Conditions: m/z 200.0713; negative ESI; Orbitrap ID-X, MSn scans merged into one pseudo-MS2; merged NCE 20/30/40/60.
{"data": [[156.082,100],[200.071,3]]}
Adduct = [M-H]-
Candidate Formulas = C12H11NO2 (-2.0 ppm), C7H12ClN5 (+2.3 ppm), C4H13ClFN5O (-3.4 ppm), C7H11F4NO (+4.5 ppm)
Formula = C12H11NO2
Neutral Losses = CO2 (carbon dioxide) to 156.082
Rdbe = 8
Groups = carboxylic acid; benzene ring; pyridine
Name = 2,4-dimethylquinoline-3-carboxylic Acid
Smiles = Cc1nc2ccccc2c(C)c1C(=O)O
